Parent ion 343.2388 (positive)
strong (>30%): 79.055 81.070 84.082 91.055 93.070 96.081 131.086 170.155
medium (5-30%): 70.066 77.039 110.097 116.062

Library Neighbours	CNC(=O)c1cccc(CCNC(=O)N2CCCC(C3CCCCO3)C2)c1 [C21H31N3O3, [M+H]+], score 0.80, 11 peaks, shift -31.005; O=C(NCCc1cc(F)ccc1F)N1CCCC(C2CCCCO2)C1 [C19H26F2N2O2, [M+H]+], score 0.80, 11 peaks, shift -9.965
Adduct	[M+H]+
Formula	C21H30N2O2
Smiles	O=C(NCC1CCc2ccccc21)N1CCCC(C2CCCCO2)C1
Instrument	Bruker timsTOF Pro 2
Collision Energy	60 eV
Ccs	180.1
